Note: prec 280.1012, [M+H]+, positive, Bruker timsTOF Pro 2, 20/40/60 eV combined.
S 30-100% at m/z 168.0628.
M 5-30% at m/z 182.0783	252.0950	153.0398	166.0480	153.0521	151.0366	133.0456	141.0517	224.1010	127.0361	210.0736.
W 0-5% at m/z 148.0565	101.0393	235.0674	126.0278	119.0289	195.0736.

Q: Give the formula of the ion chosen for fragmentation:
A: C12H12F2N5O+
Q: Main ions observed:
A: 182.0783 C10H10F2N+; 168.0628 C9H8F2N+; 166.0480 C9H6F2N+; 153.0521 C9H7F2+; 153.0398 C8H5F2N+; 151.0366 C9H5F2+; 141.0517 C8H7F2+; 127.0361 C7H5F2+
Q: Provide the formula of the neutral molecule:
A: C12H11F2N5O
Q: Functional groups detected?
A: amide, benzene ring, aryl fluoride
Q: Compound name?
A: 1-(5,8-difluoro-1,2,3,4-tetrahydroisoquinolin-2-yl)-2-(1H-1,2,3,4-tetrazol-1-yl)ethan-1-one
Q: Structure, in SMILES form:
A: O=C(Cn1cnnn1)N1CCc2c(F)ccc(F)c2C1
